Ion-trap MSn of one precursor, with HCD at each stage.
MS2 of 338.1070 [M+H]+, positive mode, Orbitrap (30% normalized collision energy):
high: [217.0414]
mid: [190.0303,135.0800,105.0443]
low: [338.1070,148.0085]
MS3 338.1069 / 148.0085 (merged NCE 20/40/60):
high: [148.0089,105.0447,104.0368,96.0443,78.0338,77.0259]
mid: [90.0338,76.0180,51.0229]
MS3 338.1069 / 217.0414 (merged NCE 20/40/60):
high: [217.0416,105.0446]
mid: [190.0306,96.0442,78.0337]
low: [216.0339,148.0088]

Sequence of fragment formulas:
C17H16N5OS+, minus C8H9O gives C9H7N5S+
Formula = C17H15N5OS
Smiles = c1cccnc1-c1nnc2sc(COc3c(C)cccc3C)nn12
